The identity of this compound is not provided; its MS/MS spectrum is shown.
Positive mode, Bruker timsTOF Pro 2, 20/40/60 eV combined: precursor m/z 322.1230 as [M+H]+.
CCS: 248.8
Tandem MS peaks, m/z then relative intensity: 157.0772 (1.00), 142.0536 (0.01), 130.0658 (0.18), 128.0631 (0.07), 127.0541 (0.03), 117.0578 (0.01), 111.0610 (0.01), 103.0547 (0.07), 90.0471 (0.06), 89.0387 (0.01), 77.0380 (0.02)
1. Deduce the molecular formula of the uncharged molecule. C15H19N3O3S
2. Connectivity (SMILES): CC(C(=O)N(C)C)S(=O)(=O)Cc1ccc(-n2cccn2)cc1
